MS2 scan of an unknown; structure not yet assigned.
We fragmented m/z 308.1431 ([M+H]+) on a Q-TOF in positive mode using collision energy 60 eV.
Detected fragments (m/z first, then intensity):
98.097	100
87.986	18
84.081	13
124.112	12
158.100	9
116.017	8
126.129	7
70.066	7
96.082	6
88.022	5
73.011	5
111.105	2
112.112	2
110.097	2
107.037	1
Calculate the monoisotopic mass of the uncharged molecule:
307.1354
Which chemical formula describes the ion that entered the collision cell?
C15H22N3O2S+
Annotated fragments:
158.100 C8H16NS+; 126.129 C8H16N+; 124.112 C8H14N+; 98.097 C6H12N+; 96.082 C6H10N+; 88.022 C3H6NS+; 84.081 C5H10N+; 70.066 C4H8N+
Composition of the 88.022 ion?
C3H6NS+
Which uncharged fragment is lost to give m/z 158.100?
C7H6N2O2
Which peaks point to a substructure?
84.081 = tetrahydropyridinium (piperidine type)
What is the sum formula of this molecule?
C15H21N3O2S
Count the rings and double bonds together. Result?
7
Predicted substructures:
tertiary amine; thioether; piperidine; furan
Any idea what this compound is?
1-(3-{[5-(2-methylfuran-3-yl)-1,3,4-oxadiazol-2-yl]sulfanyl}propyl)piperidine
Give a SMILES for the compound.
Cc1occc1-c1nnc(SCCCN2CCCCC2)o1
